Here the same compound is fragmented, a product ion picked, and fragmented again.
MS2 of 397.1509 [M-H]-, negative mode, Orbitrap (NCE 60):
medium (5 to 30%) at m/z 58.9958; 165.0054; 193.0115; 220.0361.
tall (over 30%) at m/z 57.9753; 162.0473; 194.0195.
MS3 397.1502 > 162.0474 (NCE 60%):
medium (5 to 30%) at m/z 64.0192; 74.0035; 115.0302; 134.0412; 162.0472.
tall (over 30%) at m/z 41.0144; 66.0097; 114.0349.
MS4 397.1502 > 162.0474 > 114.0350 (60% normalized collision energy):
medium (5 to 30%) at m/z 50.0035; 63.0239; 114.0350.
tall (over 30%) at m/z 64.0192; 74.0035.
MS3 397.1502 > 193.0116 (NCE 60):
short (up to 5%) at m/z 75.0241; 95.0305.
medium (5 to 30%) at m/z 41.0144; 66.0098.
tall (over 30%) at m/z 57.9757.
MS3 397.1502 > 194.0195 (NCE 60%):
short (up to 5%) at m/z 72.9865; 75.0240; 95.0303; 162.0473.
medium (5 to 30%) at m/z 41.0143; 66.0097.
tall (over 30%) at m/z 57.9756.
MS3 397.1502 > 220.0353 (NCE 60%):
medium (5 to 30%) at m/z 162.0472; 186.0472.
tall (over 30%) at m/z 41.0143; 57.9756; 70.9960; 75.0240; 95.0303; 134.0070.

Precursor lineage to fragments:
C21H22FN4OS- -(C13H17NOS)-> C8H5FN3- -(FHN2)-> C8H4N-
C21H22FN4OS- -(C13H17NO)-> C8H5FN3S-
C21H22FN4OS- -(C11H15NO)-> C10H7FN3S-
formula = C21H23FN4OS
smiles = CC(CCc1ccccc1)NC(=O)C(C)Sc1n[nH]c(-c2ccccc2F)n1
